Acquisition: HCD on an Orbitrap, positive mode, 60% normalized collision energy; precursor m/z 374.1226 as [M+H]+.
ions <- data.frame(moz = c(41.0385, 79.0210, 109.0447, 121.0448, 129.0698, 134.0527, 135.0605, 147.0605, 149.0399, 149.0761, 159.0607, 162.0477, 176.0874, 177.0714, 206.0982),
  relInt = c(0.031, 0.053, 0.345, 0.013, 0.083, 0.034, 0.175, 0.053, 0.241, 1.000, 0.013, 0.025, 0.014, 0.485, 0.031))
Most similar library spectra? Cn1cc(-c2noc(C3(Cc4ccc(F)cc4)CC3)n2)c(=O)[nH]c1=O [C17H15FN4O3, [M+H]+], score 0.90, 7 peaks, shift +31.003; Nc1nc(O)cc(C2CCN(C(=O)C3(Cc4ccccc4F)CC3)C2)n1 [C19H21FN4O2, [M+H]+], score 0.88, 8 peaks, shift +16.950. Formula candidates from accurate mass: C13H20FN7OS2 (-0.4 ppm), C14H28ClNO4S2 (+1.3 ppm), C20H20FNO3S (+1.4 ppm), C13H28NO5PS2 (+1.8 ppm), C10H21FN5O7P (-2.5 ppm); 57 CHNOPSFCl formulas within 5 ppm. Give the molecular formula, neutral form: C20H20FNO3S. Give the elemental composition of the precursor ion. C20H21FNO3S+. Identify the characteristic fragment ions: 109.0447 = fluorobenzyl. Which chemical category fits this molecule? Organoheterocyclic compounds > Thienopyridines. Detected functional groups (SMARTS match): ester; ketone; tertiary amine; benzene ring; thiophene; aryl fluoride. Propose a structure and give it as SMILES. CC(=O)Oc1cc2c(s1)CCN(C(C(=O)C1CC1)c1ccccc1F)C2. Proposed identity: Prasugrel.
